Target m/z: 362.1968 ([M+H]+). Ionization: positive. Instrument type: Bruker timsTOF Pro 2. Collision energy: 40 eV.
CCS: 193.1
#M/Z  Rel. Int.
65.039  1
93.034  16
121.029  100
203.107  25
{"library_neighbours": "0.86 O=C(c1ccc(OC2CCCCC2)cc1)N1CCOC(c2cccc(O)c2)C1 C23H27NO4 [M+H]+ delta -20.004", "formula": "C20H27NO5", "fragments": "203.107 C13H15O2+; 121.029 C7H5O2+; 93.034 C6H5O+", "rdbe": "8", "smiles": "O=C(O)CN(C(=O)c1cccc(OC2CCCCC2)c1)C1CCOCC1"}
